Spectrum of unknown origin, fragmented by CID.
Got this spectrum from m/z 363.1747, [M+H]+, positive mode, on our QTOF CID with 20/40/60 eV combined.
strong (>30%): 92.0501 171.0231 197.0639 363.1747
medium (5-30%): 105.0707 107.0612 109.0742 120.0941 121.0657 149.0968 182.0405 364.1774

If [M+H]+ is correct, the neutral compound is 363.1747 - 1.0073 = 362.1674 Da.
71 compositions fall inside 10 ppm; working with C19H26N2O3S (+2.8 ppm; RDBE 8).
Fragment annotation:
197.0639 C10H13O2S+, loss of C9H14N2O
182.0405 C9H10O2S+, loss of C10H17N2O
149.0968 C10H13O+, loss of C9H14N2O2S
120.0941 C9H12+, loss of C10H15N2O3S
107.0612 C6H7N2+, loss of C13H20O3S
92.0501 C6H6N+, loss of C13H21NO3S
Matched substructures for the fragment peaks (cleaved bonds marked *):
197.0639 *c1cc(C)c(C(C)C)cc1S(*)(=O)=O
107.0612 *NCc1ccccn1
92.0501 *Cc1ccccn1
Verdict: CCCOc1cc(C)c(C(C)C)cc1S(=O)(=O)NCc1ccccn1 (formula C19H26N2O3S).
